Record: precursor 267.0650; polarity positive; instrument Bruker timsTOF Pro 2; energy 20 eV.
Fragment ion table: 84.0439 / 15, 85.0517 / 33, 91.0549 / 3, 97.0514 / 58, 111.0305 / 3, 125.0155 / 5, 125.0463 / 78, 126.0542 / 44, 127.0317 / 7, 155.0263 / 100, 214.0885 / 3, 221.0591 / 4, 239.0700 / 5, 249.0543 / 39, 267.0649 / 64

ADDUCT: [M+H]+
FRAGMENTS: 155.0263 C8H8ClO+; 125.0463 C4H5N4O+; 97.0514 C3H5N4+
DIAGNOSTIC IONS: 125.0155 = chlorobenzyl
FORMULA: C11H11ClN4O2
RDBE: 8
SMILES: Cc1cc(OCC(=O)Nc2nnc[nH]2)ccc1Cl
NAME: 2-(4-chloro-3-methylphenoxy)-N-(4H-1,2,4-triazol-3-yl)acetamide
